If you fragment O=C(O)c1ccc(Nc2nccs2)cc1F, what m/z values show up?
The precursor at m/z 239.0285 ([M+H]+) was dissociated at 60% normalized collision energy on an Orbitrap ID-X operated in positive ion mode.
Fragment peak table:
58.9947	100
74.0056	53
193.0229	49	C9H6FN2S+
131.0601	32
111.0475	24	C6H6FN+
122.0398	18	C7H5FN+
174.0245	16	C9H6N2S+
113.0394	16	C6H6FO+
100.0087	15	C3H4N2S+
134.0057	12
83.0288	12
57.9869	12
104.0491	11
123.0350	11
135.0476	11
44.9792	11
